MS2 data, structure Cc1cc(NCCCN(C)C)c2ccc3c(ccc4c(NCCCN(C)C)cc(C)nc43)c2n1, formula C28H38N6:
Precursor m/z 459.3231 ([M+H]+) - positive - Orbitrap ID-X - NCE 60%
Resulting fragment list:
# dominant (above 30% of base peak)
58.0650 86.0962
# minor (below 5%)
286.1349 314.1660 341.1770 386.2356
